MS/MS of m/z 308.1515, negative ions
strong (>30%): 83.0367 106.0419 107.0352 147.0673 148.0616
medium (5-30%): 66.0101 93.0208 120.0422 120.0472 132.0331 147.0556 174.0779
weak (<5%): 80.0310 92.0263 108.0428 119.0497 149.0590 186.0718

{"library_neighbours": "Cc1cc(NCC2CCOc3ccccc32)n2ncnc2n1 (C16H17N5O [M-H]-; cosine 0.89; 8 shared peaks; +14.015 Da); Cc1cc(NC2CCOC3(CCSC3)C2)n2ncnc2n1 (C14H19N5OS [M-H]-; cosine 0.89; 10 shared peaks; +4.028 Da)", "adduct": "[M-H]-", "formula": "C17H19N5O", "groups": "benzene ring; pyrimidine", "smiles": "Cc1cc(NC2CCOC(c3ccccc3)C2)n2ncnc2n1", "name": "5-methyl-N-(2-phenyloxan-4-yl)-[1,2,4]triazolo[1,5-a]pyrimidin-7-amine", "instrument": "Bruker timsTOF Pro 2", "collision_energy": "60 eV", "ccs": "180.8"}
